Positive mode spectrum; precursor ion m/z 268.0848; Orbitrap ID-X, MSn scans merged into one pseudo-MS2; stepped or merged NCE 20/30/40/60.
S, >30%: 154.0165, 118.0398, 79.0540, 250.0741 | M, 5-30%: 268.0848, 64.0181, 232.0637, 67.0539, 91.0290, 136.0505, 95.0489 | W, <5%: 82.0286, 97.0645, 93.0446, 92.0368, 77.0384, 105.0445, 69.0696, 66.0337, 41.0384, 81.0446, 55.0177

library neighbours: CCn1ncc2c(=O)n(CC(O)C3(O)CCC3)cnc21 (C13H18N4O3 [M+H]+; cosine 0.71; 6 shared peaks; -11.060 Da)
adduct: [M+H]+
candidate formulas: C12H14ClN3O2 (+0.3 ppm), C7H11F2N5O4 (-1.4 ppm), C9H15ClFN3O3 (-4.0 ppm), C10H18FNO2S2 (+4.6 ppm); 11 CHNOPSFCl formulas within 5 ppm
formula: C12H14ClN3O2
neutral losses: H2O (water) to 250.0741, H4O2 (two waters) to 232.0637
smiles: OCC1CC(n2ccc3c(Cl)ncnc32)CC1O
